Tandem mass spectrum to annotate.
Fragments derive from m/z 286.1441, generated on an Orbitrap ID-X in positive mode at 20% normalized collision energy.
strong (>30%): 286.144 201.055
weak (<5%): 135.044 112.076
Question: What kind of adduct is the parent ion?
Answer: [M+H]+
Question: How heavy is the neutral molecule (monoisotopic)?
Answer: 285.1365
Question: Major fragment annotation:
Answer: 201.055 C12H9O3+, 135.044 C8H7O2+, 112.076 C6H10NO+
Question: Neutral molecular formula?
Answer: C17H19NO3
Question: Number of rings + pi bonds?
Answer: 9
Question: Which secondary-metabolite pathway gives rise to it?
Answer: Alkaloids > Lysine alkaloids > Piperidine alkaloids
Question: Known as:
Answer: piperine
Question: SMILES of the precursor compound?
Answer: O=C(C=CC=Cc1ccc2c(c1)OCO2)N1CCCCC1
Question: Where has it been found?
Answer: Piper nigrum, Piper longum and others
